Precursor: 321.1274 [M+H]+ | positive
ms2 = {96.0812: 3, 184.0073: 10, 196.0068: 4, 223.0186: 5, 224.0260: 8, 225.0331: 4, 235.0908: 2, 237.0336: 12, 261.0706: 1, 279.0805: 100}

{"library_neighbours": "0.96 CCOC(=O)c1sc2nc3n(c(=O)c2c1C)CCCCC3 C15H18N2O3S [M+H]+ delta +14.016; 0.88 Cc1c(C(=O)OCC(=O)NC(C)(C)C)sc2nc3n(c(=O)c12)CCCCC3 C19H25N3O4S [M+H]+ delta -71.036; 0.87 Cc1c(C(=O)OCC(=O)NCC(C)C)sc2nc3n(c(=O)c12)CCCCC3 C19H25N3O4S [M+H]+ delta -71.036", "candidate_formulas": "C11H23F3N2OS2 (-0.8 ppm), C16H20N2O3S (+2.1 ppm), C9H14F6N6 (+5.3 ppm); 55 CHNOPSFCl formulas within 10 ppm", "formula": "C16H20N2O3S", "neutral_losses": "C3H6 (propene) to 279.0805", "smiles": "Cc1c(C(=O)OC(C)C)sc2nc3n(c(=O)c12)CCCCC3", "instrument": "Bruker timsTOF Pro 2", "collision_energy": "40 eV", "ccs": "178.0"}
